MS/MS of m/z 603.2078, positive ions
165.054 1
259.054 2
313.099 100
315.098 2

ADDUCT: [2M+Na]+
FORMULA: C15H18N2O2S
PRECURSOR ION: C30H36N4NaO4S2+
INSTRUMENT: Bruker timsTOF Pro 2
COLLISION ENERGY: 60 eV
CCS: 241.1
